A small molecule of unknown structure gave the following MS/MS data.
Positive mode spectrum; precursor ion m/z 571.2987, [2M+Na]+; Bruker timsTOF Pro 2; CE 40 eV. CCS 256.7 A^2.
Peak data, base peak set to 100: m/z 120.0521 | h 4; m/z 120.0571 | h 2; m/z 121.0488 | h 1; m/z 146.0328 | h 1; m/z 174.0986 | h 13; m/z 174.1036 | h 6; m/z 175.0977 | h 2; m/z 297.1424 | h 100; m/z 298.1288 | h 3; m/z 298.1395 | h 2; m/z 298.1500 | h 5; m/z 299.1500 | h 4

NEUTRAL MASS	274.1542
PRECURSOR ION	C26H36N12NaO2+
FRAGMENTS	297.1424 C13H18N6NaO+
FORMULA	C13H18N6O
RDBE	8
GROUPS	urea, pyrazole
SMILES	C1(c2cc(NC(=O)Nc3ccn(C)n3)n[nH]2)CCCC1
